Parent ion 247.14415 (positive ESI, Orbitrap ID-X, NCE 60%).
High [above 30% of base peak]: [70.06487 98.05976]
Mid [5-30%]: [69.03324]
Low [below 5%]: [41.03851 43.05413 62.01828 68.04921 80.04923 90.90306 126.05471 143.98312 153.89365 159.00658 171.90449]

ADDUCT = [M+H]+
CANDIDATE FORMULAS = C14H18N2O2 (+0.2 ppm), C9H19ClN6 (+3.7 ppm), C11H19FN2O3 (-4.5 ppm); 4 CHNOPSFCl formulas within 5 ppm
FORMULA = C14H18N2O2
CLASS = Carboxylic acids and derivatives / Amino acids, peptides, and analogues
SMILES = Cc1cccc(C)c1NC(=O)CN1CCCC1=O
NAME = Nefiracetam
